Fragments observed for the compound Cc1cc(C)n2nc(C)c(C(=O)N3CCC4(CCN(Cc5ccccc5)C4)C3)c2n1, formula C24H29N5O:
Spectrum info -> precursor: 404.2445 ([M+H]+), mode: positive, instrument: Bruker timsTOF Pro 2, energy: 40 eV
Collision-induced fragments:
strong (>30%): 188.083
medium (5-30%): 91.055 153.103 110.097
weak (<5%): 110.060
